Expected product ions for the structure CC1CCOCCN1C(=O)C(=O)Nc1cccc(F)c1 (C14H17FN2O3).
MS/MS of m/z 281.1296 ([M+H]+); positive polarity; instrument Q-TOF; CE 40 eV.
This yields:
70.030 29
74.060 28
88.040 81
110.040 46
112.057 28
113.060 31
125.016 30
138.036 100
Ion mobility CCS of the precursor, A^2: 162.0
